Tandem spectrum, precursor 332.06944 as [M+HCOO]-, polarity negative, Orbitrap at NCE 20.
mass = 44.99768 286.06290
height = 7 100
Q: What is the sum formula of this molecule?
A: C16H14ClNO2
Q: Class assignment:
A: Cinnamic acids and derivatives / Cinnamic acid amides
Q: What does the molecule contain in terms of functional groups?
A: amide; methoxy; benzene ring; aryl chloride
Q: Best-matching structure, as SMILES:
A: c1(OC)cccc(NC(=O)C=Cc2ccc(Cl)cc2)c1
